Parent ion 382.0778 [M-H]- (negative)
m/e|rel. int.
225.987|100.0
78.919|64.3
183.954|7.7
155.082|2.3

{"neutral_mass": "383.0845", "formula": "C16H22BrN3O3", "fragments": "225.987 C9H9BrNO-, 78.919 Br-", "diagnostic_ions": "78.919 = bromide", "smiles": "CNC(=O)C(NC(=O)N1CCOc2cc(Br)ccc2C1)C(C)C", "instrument": "Bruker timsTOF Pro 2", "collision_energy": "40 eV", "ccs": "179.7"}
